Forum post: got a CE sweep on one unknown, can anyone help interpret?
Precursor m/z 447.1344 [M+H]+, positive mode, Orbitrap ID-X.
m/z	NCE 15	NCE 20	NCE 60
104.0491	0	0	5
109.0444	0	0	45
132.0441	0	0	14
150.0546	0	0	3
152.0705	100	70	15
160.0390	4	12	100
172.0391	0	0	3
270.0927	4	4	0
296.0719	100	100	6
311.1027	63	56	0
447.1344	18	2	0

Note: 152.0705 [C8H10NO2+] is the top peak at low CE, replaced by 160.0390 [C9H6NO2+] once the energy is high.
1. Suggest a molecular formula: C25H19FN2O5
2. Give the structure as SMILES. O=C(Cc1ccc(F)cc1)Nc1c(C(=O)Nc2ccc3c(c2)OCCO3)oc2ccccc12
